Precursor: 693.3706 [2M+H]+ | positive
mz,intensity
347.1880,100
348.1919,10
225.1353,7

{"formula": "C18H23FN4O2", "fragments": "347.1880 C18H24FN4O2+", "instrument": "Bruker timsTOF Pro 2", "collision_energy": "20 eV", "ccs": "258.8"}
